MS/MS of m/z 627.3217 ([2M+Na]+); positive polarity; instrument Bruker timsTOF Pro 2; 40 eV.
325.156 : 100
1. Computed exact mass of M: 302.1664
2. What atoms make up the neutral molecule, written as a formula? C14H26N2O3S
